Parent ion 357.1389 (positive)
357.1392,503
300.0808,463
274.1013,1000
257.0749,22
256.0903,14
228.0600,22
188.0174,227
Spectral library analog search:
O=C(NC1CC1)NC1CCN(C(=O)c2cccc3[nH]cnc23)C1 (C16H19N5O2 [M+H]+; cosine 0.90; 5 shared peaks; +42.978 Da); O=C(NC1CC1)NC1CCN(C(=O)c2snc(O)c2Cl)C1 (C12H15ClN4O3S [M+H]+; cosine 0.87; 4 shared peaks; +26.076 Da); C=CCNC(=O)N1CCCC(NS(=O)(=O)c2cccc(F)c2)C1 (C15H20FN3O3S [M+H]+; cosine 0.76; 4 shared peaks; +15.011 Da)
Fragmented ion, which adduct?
[M+H]+
Empirical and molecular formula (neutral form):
C18H20N4O2S
Formula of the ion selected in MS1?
C18H21N4O2S+
Functional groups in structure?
amide; urea; benzene ring; pyrrolidine; thiazole
Structural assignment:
O=C(NC1CC1)NC1CCN(C(=O)c2ncsc2-c2ccccc2)C1
Which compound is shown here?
3-cyclopropyl-1-[1-(5-phenyl-1,3-thiazole-4-carbonyl)pyrrolidin-3-yl]urea
MS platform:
Bruker timsTOF Pro 2
CE:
20 eV
Collision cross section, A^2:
184.6
